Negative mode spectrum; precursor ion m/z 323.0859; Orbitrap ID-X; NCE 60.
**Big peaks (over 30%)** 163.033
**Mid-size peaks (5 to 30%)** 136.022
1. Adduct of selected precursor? [M-H]-
2. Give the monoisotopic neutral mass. 324.0932
3. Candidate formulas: C9H20Cl2F2N4O2 (+0.1 ppm), C18H16N2O2S (-0.2 ppm), C10H12N8O5 (+0.3 ppm), C9H16F4N2O6 (-3.9 ppm), C13H11F3N6O (-4.5 ppm); 35 CHNOPSFCl formulas within 5 ppm
4. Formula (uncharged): C18H16N2O2S
5. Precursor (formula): C18H15N2O2S-
6. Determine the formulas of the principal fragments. 163.033 C8H7N2S-
7. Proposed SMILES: Cc1ccc2nc(NC(=O)Cc3ccc4c(c3)CCO4)sc2c1
